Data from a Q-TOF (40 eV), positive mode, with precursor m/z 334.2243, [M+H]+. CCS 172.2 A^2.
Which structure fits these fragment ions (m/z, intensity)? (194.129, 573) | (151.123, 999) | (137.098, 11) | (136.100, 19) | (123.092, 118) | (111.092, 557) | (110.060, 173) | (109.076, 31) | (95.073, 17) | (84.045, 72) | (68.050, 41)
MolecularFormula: C17H27N5O2
Compound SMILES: N(C)(Cc1c(C)noc1C)C(=O)NC(CC)c1c(C)nn(C)c1C
